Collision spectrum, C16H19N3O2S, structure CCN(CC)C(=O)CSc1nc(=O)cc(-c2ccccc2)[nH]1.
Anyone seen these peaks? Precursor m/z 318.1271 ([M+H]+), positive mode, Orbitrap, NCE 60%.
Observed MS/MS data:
strong (>30%): 91.0541 158.0600
medium (5-30%): 55.0178 [C3H3O+] 74.0963 [C4H12N+] 188.0165 [C10H6NOS+] 217.0432 [C11H9N2OS+]
weak (<5%): 72.0807 [C4H10N+] 103.0541
